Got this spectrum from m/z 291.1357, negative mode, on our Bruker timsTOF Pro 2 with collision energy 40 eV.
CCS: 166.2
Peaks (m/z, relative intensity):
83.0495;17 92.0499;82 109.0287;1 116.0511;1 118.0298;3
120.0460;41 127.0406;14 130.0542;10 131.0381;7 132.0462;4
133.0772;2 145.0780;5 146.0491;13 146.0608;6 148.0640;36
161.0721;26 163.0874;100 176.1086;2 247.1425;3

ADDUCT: [M-H]-
FORMULA: C15H20N2O4
GROUPS: carboxylic acid, amide, benzene ring
SMILES: CN(C)C(=O)c1ccccc1NC(=O)CC(C)(C)C(=O)O
